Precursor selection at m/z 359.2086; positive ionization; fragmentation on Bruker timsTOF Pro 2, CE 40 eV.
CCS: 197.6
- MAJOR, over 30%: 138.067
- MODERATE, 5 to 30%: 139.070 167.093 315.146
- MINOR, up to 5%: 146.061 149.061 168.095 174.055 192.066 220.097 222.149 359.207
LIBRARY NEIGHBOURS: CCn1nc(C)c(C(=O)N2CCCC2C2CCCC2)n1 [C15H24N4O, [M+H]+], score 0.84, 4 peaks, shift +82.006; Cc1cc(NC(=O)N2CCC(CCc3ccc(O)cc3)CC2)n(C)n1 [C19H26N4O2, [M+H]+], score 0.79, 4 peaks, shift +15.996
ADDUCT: [M+H]+
CANDIDATE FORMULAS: C19H26N4O3 (+2.3 ppm), C17H28F2N4S (+2.9 ppm), C13H31ClN4O5 (+8.4 ppm), C15H22N10O (+9.8 ppm); 44 CHNOPSFCl formulas within 10 ppm
FORMULA: C19H26N4O3
FRAGMENTS: 315.146 C16H19N4O3+, 167.093 C7H11N4O+, 138.067 C6H8N3O+
SMILES: CCOc1cc2c(cc1OCC)CN(C(=O)c1c(C)nn(C)c1N)CC2
NAME: 4-(6,7-diethoxy-1,2,3,4-tetrahydroisoquinoline-2-carbonyl)-1,3-dimethyl-1H-pyrazol-5-amine
